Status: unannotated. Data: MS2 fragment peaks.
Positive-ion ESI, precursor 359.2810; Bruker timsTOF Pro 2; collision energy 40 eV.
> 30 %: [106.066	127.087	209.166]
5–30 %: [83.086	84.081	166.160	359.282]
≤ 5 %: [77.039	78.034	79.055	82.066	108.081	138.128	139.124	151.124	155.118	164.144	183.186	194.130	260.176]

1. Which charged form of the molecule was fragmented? [M+H]+
2. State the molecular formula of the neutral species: C21H34N4O
3. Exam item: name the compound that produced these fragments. 1-(1-cyclohexylpiperidin-4-yl)-3-ethyl-3-[1-(pyridin-3-yl)ethyl]urea
4. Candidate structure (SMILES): CCN(C(=O)NC1CCN(C2CCCCC2)CC1)C(C)c1cccnc1
